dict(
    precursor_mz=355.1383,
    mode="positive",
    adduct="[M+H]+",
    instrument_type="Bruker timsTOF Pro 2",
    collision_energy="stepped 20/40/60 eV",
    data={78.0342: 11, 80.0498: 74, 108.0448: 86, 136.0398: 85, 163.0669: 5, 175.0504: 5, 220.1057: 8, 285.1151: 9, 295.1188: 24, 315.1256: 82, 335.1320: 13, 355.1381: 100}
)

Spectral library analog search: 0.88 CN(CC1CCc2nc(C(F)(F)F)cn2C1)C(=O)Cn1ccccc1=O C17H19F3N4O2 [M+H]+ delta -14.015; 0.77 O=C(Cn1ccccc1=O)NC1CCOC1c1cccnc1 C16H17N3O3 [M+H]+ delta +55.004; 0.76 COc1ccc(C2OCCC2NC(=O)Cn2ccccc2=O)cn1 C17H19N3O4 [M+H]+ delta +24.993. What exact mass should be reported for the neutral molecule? 354.1304. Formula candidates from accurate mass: C16H17F3N4O2 (+1.9 ppm), C11H18ClF3N8 (+4.3 ppm), C10H22ClF3N4O4 (+8.1 ppm), C16H23ClN4OS (+8.2 ppm), C14H25ClFN2O3P (+9.9 ppm); 83 CHNOPSFCl formulas within 10 ppm. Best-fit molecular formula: C16H17F3N4O2. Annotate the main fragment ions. 335.1320 C16H17F2N4O2+; 315.1256 C16H16FN4O2+; 295.1188 C16H15N4O2+; 285.1151 C15H14FN4O+; 136.0398 C7H6NO2+; 108.0448 C6H6NO+; 80.0498 C5H6N+; 78.0342 C5H4N+. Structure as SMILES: C(C(=O)NCC1CCc2nc(C(F)(F)F)cn2C1)n1ccccc1=O.
